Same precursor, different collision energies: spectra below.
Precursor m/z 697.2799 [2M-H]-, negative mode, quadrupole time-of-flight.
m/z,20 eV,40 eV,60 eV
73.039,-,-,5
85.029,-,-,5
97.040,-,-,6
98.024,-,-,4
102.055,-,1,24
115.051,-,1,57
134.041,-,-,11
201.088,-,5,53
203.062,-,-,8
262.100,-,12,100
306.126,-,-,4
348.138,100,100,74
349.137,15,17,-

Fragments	262.100 C13H13FN3O2-, 201.088 C8H13N2O4-, 134.041 C8H5FN-, 115.051 C4H7N2O2-, 102.055 C4H8NO2-
Formula	C17H20FN3O4
Smiles	CC(=O)NC(Cc1c[nH]c2cc(F)ccc12)C(=O)NCC(C)C(=O)O
